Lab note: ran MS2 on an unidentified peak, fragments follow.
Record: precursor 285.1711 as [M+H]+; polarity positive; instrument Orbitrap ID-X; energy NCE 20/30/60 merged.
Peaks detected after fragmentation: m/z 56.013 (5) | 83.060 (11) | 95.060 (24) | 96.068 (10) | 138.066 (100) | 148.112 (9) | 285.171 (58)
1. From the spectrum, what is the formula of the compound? C16H20N4O
2. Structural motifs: urea, benzene ring, pyrrolidine, imidazole
3. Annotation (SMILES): Cn1cncc1CNC(=O)N1CCC(c2ccccc2)C1
4. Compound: N-[(1-methyl-1H-imidazol-5-yl)methyl]-3-phenylpyrrolidine-1-carboxamide
